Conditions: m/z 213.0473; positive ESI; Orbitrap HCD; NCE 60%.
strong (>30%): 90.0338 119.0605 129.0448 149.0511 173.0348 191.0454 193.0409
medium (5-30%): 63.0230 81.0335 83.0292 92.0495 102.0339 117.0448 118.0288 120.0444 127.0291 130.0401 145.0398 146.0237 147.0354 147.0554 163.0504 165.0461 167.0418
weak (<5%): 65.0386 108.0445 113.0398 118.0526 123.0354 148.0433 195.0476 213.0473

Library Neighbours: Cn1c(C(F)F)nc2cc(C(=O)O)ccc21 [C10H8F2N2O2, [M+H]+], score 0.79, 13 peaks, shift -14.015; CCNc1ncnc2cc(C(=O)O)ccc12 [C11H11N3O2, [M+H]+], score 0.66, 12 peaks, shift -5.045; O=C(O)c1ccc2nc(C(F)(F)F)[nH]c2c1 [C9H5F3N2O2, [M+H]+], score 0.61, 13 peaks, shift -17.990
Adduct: [M+H]+
Neutral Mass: 212.0397
Formula: C9H6F2N2O2
Smiles: O=C(O)c1ccc2nc(C(F)F)[nH]c2c1
